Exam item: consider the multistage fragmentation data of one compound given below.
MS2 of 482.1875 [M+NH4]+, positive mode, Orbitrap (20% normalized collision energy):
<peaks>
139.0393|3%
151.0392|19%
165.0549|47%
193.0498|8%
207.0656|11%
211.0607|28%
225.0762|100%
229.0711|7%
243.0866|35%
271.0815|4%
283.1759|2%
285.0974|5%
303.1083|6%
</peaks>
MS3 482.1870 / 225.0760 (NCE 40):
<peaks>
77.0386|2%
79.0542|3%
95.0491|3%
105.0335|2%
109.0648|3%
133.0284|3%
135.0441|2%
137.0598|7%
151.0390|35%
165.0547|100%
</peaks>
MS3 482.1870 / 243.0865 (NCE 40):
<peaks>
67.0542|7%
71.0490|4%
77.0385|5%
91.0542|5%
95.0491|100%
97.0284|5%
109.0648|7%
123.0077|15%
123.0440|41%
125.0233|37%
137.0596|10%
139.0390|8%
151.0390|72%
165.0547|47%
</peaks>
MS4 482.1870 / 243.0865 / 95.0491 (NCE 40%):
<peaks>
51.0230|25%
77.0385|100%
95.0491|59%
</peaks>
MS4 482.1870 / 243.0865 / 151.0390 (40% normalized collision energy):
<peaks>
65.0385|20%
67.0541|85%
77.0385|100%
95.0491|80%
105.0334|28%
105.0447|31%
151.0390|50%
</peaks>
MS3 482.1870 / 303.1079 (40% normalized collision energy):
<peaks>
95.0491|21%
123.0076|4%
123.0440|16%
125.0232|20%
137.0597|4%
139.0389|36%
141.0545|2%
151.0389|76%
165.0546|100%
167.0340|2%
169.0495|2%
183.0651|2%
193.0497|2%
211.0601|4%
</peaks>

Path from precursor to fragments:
C19H32NO13+, minus C8H19NO8 gives C11H13O5+
C19H32NO13+, minus C8H17NO7 gives C11H15O6+, minus C5H8O5 gives C6H7O+
C19H32NO13+, minus C8H17NO7 gives C11H15O6+, minus C3H8O3 gives C8H7O3+
C19H32NO13+, minus C6H13NO5 gives C13H19O8+
What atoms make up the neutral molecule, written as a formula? C19H28O13
Chemotaxonomic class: Lipids and lipid-like molecules > Prenol lipids > Terpene glycosides
Compound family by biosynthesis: Terpenoids; Monoterpenoids
Proposed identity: Diderroside
Molecular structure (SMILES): COC(=O)C1=COC(OC2OC(CO)C(O)C(O)C2O)C(C(C)OC(C)=O)C1CC(=O)O
